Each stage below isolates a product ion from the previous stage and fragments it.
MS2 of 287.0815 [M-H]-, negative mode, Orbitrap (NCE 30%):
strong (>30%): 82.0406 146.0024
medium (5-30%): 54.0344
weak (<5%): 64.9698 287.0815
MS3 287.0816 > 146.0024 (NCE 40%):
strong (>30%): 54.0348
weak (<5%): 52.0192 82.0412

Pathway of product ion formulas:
C10H15N4O4S- -(C7H11NO2)-> C3H4N3O2S-
Question: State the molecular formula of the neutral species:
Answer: C10H16N4O4S
Question: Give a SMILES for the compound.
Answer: Cn1nncc1S(=O)(=O)N1CCC(C)(C)C1C(=O)O
